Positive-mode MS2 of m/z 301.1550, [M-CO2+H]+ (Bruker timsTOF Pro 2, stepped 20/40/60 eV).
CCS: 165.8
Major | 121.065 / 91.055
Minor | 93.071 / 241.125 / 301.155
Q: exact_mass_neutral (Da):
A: 344.1372
Q: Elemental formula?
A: C18H20N2O5
Q: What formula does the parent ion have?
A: C17H21N2O3+
Q: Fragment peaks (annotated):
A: 121.065 C8H9O+; 93.071 C7H9+; 91.055 C7H7+
Q: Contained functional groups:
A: methoxy, urea, benzene ring
Q: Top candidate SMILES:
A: COc1ccccc1CNC(=O)NCCOc1ccc2c(c1)OCO2
